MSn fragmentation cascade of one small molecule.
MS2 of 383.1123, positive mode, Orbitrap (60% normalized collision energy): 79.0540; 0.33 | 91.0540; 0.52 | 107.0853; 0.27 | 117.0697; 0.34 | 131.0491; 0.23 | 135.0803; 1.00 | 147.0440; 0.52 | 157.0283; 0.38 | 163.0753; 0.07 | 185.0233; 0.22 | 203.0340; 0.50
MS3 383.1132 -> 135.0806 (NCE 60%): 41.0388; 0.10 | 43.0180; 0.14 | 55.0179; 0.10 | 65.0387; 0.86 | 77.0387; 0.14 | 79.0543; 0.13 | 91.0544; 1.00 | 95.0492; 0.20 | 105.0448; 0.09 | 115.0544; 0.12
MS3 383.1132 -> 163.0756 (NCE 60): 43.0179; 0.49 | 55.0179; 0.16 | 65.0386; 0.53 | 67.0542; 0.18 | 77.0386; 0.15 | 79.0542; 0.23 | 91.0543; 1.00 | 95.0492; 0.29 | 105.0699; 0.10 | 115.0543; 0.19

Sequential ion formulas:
C21H19O7+ -(C12H8O6)-> C9H11O+
C21H19O7+ -(C11H8O5)-> C10H11O2+
Which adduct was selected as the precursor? [M+H]+
What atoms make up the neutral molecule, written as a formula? C21H18O7
What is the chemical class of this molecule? Phenylpropanoids and polyketides > Coumarins and derivatives > Furanocoumarins
Which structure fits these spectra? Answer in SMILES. CC1=CC(CC2(C)OC2COc2c3occc3cc3ccc(=O)oc23)OC1=O
State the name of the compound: 2',3'-Epoxyindicolactone
